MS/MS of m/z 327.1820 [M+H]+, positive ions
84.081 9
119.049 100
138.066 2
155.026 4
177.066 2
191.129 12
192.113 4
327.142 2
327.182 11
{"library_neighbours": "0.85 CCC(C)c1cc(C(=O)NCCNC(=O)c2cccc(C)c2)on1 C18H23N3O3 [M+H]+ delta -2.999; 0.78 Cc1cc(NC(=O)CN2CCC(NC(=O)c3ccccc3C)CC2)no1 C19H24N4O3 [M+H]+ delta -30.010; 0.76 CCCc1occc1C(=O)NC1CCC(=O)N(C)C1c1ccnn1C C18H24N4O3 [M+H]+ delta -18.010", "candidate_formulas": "C11H22N10S (-0.7 ppm), C18H22N4O2 (+1.4 ppm), C18H30OS2 (+2.8 ppm), C15H26ClF3N2 (+3.3 ppm), C17H27ClN2O2 (-4.2 ppm); 16 CHNOPSFCl formulas within 5 ppm", "formula": "C18H22N4O2", "fragments": "192.113 C10H14N3O+, 191.129 C10H15N4+, 119.049 C8H7O+, 84.081 C5H10N+", "smiles": "Cc1cc(C(=O)N2CCC(NC(=O)c3ccccc3C)CC2)n[nH]1", "instrument": "Orbitrap ID-X", "collision_energy": "NCE 20"}
